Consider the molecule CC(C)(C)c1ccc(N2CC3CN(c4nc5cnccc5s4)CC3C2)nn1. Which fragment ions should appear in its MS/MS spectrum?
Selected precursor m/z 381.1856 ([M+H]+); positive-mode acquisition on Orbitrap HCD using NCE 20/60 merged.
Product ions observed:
122.0837   8 "C7H10N2+"
137.0167   14 "C6H5N2S+"
137.1072   10 "C8H13N2+"
164.1182   7 "C9H14N3+"
178.0434   8 "C8H8N3S+"
202.0434   11 "C10H8N3S+"
202.1339   29 "C12H16N3+"
204.0591   14 "C10H10N3S+"
219.0826   7 "C11H13N3S+"
245.0857   14 "C12H13N4S+"
365.1540   8 "C19H21N6S+"
381.1853   100 "C20H25N6S+"
